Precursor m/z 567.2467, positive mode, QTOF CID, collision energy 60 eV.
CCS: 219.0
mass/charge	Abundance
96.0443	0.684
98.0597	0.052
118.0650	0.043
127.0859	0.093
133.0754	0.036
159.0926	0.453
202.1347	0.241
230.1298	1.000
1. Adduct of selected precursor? [2M+Na]+
2. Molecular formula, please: C14H16N4O2
3. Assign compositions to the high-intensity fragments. 230.1298 C13H16N3O+, 202.1347 C12H16N3+, 127.0859 C6H11N2O+, 98.0597 C5H8NO+, 96.0443 C5H6NO+
4. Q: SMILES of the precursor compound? CN1CCC(N(C)c2nc(-c3ccccc3)no2)C1=O
